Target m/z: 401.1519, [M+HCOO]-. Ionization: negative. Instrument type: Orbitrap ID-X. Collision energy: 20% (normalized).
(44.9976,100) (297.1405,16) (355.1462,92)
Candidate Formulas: C20H21FN2O3 (+0.2 ppm), C15H25ClN6S (-3.6 ppm), C15H21F5N2O2 (+3.9 ppm), C15H30ClO5P (+4.9 ppm); 36 CHNOPSFCl formulas within 5 ppm
Formula: C20H21FN2O3
Smiles: Cc1ccc(OCC(=O)NCC2CC(=O)N(c3ccc(F)cc3)C2)cc1
